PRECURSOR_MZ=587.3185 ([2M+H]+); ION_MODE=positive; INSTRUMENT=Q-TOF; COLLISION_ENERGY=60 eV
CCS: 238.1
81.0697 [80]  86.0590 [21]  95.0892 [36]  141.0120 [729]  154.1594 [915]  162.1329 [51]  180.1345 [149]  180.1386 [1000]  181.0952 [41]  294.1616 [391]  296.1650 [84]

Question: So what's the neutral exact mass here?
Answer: 293.1562
Question: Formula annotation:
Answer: C15H23N3OS
Question: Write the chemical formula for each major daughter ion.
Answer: 180.1386 C11H18NO+; 154.1594 C10H20N+; 141.0120 C5H5N2OS+
Question: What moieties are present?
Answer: urea; piperidine; thiazole
Question: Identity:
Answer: N-(4-methyl-1,3-thiazol-2-yl)-2-azaspiro[5.5]undecane-2-carboxamide
Question: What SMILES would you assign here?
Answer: Cc1csc(NC(=O)N2CCCC3(CCCCC3)C2)n1
